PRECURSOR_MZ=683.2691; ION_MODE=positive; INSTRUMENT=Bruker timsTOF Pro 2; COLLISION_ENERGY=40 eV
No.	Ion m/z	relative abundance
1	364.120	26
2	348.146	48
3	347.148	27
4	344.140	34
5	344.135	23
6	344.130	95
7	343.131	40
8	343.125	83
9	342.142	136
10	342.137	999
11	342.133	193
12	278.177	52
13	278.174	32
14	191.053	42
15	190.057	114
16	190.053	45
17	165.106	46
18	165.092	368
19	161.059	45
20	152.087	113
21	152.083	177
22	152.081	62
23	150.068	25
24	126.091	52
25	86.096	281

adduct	[2M+H]+
formula	C16H23NO5S
precursor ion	C32H47N2O10S2+
fragments	342.137 C16H24NO5S+, 190.053 C7H12NO3S+, 152.083 C9H12O2+, 126.091 C7H12NO+, 86.096 C5H12N+
groups	amide, sulfone, methoxy, benzene ring
smiles	c1(OC)cc(C)c(S(=O)(=O)CC(=O)N(CC)C2CC2)cc1OC
